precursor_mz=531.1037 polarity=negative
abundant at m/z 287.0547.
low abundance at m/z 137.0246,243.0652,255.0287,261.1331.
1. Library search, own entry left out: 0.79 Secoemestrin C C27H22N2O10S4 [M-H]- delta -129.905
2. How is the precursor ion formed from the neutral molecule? [M-H]-
3. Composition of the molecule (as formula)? C27H20N2O10
4. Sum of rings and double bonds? 19
5. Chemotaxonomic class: Benzenoids > Benzene and substituted derivatives > Diphenylethers
6. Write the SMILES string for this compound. c1(O)ccc(C=O)cc1Oc1cc(C(=O)OC2C=COC=C3C=C4C(=O)N(C)C(=O)C(=O)N4C32)ccc1OC
7. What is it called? Dethiosecoemestrin
8. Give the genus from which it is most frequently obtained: Aspergillus
9. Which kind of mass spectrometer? Orbitrap ID-X
10. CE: NCE 20%
